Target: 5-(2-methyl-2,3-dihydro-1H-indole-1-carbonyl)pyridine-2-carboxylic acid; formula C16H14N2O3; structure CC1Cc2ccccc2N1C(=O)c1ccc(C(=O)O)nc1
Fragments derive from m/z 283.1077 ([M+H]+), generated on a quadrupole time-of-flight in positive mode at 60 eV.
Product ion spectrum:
(115.0538 100) C9H7+
(116.0481 25) C8H6N+
(117.0582 44) C8H7N+
(118.0657 24) C8H8N+
(132.0437 44) C8H6NO+
(132.0809 71) C9H10N+
(142.0630 53)
(168.0814 42)
